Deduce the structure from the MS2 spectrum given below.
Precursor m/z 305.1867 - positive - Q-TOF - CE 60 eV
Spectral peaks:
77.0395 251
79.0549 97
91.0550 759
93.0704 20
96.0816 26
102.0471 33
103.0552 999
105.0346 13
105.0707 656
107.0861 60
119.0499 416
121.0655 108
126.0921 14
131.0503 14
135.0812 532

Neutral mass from [M+H]+: 305.1867 - 1.0073 = 304.1794 Da.
Formula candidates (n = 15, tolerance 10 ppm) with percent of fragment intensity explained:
C17H24N2O3 +2.4 ppm, 93%
C15H21FN6 -5.8 ppm, 66%
C11H25N6O2P +5.8 ppm, 90%
C10H21FN8O2 +7.5 ppm, 58%
In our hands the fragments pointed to C17H24N2O3: +2.4 ppm, RDBE 7.
Key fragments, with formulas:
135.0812 C9H11O+, loss of C8H14N2O2
119.0499 C8H7O+, loss of C9H18N2O2
105.0707 C8H9+, loss of C9H16N2O3
103.0552 C8H7+, loss of C9H18N2O3
91.0550 C7H7+, loss of C10H18N2O3; benzyl/tropylium
Fragments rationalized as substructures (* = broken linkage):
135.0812 *C(=O)C(*)c1ccccc1C
105.0707 *C(*)c1ccccc1C
103.0552 *C(*)c1ccccc1C
91.0550 *c1ccccc1C
Hence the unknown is COC(=O)C(c1ccccc1C)N1CCCC(CC(N)=O)C1, corresponding to C17H24N2O3.
